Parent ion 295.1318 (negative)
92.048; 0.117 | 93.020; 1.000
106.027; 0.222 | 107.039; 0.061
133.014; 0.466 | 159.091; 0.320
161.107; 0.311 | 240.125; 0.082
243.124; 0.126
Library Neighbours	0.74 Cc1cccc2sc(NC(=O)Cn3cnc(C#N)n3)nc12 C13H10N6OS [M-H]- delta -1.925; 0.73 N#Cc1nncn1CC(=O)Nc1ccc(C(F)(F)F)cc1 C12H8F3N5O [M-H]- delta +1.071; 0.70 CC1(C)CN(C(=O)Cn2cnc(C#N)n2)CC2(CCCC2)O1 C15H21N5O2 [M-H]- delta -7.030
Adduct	[M-H]-
Neutral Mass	296.1386
Candidate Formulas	C15H16N6O (+1.7 ppm), C14H29ClS2 (-2.9 ppm), C14H21ClN4O (-4.4 ppm); 30 CHNOPSFCl formulas within 10 ppm
Formula	C15H16N6O
Fragments	159.091 C10H11N2-, 133.014 C5HN4O-, 93.020 C3HN4-
Groups	amide; nitrile; pyridine; piperidine
Smiles	N#Cc1ncn(CC(=O)N2CCC(c3ccncc3)CC2)n1
Name	1-{2-oxo-2-[4-(pyridin-4-yl)piperidin-1-yl]ethyl}-1H-1,2,4-triazole-3-carbonitrile
Instrument	Bruker timsTOF Pro 2
Collision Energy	40 eV
Ccs	174.4
